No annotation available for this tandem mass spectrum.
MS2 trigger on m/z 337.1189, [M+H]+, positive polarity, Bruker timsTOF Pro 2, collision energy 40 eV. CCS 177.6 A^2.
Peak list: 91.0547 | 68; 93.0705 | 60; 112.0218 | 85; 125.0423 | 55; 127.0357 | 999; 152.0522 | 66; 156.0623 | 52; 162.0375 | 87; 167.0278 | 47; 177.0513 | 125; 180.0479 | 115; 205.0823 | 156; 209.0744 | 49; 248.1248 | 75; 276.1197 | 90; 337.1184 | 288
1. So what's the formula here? C17H18F2N2OS
2. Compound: 4-cyclopentyl-N-[(3,4-difluorophenyl)methyl]-N-methyl-1,3-thiazole-5-carboxamide
3. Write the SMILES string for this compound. C1CCCC1c1ncsc1C(=O)N(C)Cc1ccc(F)c(F)c1
